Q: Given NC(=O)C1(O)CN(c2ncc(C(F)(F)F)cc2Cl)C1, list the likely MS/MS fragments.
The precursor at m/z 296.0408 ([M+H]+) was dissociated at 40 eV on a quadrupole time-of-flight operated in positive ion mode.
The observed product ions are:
major [> 30 %]	209.009 251.020
moderate [5–30 %]	146.022 179.983 181.998 196.015 197.010 223.025
minor [≤ 5 %]	173.033 187.048 206.994 221.010 235.025
